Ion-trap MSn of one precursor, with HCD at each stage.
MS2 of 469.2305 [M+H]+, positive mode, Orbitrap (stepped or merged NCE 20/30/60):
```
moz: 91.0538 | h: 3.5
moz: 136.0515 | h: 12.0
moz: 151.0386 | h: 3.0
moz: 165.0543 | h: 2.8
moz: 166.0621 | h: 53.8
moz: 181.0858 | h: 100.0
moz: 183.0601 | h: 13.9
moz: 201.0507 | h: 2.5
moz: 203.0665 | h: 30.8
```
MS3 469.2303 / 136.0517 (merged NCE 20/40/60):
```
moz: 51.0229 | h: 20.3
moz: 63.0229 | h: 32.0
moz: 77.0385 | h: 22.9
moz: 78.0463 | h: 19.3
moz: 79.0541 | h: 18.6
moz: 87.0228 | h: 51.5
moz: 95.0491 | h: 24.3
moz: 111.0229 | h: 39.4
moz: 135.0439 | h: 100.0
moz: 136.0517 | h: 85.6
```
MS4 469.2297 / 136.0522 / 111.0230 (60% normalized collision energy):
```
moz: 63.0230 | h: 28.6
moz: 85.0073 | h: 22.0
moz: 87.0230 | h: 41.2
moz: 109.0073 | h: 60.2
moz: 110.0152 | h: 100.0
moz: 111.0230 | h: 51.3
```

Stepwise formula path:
C27H31F2N2O3+, minus C19H23F2N2O gives C8H8O2+
{"formula": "C27H30F2N2O3", "class": "Diphenylmethanes", "smiles": "COc1ccc(CN2CCN(C(c3ccc(F)cc3)c3ccc(F)cc3)CC2)c(OC)c1OC", "name": "lomerizine"}
